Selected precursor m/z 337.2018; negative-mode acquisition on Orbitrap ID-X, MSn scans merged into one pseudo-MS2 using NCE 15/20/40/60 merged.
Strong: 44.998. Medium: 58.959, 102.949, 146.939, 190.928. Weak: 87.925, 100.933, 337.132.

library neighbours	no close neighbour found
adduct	[M+HCOO]-
formula	C18H28O3
fragments	44.998 CHO2-
class	Lactones / Delta valerolactones
name	4-hydroxy-6-[2-(2-methyl-1,2,4a,5,6,7,8,8a-octahydronaphthalen-1-yl)ethyl]oxan-2-one
smiles	CC1C=CC2CCCCC2C1CCC1CC(O)CC(=O)O1
